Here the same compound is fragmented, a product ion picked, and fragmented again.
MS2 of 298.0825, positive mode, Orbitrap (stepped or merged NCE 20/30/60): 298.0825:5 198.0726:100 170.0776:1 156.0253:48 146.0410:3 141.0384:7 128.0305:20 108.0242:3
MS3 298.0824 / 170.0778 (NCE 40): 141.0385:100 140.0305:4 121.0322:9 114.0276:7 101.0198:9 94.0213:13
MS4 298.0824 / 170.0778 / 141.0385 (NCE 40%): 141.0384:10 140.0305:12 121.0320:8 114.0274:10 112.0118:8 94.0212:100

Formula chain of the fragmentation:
C13H14F2N3OS+, minus C4H4N2OS gives C9H10F2N+, minus C2H5 gives C7H5F2N+
Which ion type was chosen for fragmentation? [M+H]+
Formula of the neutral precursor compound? C13H13F2N3OS
Candidate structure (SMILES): CCCNc1c(F)cc(C(=O)Nc2nccs2)cc1F
Identity: 3,5-difluoro-4-(propylamino)-N-(1,3-thiazol-2-yl)benzamide
